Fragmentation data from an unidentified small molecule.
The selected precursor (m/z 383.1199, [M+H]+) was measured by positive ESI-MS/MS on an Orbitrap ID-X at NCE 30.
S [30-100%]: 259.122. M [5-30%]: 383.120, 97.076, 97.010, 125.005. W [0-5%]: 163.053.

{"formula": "C16H22N4O3S2", "smiles": "Cc1nc(S(=O)(=O)N2CCCN(C(=O)Cc3cccs3)CC2)cn1C"}
